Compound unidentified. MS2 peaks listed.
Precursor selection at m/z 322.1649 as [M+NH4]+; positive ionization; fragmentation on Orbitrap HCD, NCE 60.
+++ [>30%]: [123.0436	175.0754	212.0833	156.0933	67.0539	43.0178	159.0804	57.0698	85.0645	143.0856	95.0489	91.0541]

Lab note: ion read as [M+NH4]+, so M = 322.1649 - 18.0338 = 304.1311 Da.
Candidate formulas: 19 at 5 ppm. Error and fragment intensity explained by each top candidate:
C17H20O5 0.0 ppm, 76%
C8H14F2N10O -3.1 ppm, 66%
C18H16N4O -4.4 ppm, 66%
C18H21FOS +4.5 ppm, 66%
m/z 175.0754 fits C17H20O5 (as C11H11O2+) and rules out C18H16N4O.
Selected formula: C17H20O5 (error 0.0 ppm, RDBE 8).
Working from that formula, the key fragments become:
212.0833 C14H12O2+, loss of C3H12NO3
175.0754 C11H11O2+, loss of C6H13NO3
159.0804 C11H11O+, loss of C6H13NO4
123.0436 C7H7O2+, loss of C10H17NO3
95.0489 C6H7O+, loss of C11H17NO4
85.0645 C5H9O+, loss of C12H15NO4
67.0539 C5H7+, loss of C12H17NO5
57.0698 C4H9+, loss of C13H15NO5; butyl cation
43.0178 C2H3O+, loss of C15H21NO4
Identified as 1,10-Epoxydecompositin (C17H20O5); SMILES: CC(=O)OC1c2c(C)coc2C(=O)C23OC2CCC(C)C13C
Alternative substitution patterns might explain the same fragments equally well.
